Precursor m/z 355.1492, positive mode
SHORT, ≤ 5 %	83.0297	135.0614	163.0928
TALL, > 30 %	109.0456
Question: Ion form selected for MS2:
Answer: [M+H]+
Question: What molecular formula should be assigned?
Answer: C17H23FN2O3S
Question: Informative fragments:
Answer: 109.0456 = fluorobenzyl
Question: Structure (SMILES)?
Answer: CS(=O)(=O)NC1CCN(C(=O)C2(c3ccccc3F)CCCC2)C1
Question: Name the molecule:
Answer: N-{1-[1-(2-fluorophenyl)cyclopentanecarbonyl]pyrrolidin-3-yl}methanesulfonamide
Question: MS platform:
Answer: Bruker timsTOF Pro 2
Question: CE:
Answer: 60 eV
Question: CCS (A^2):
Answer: 175.2
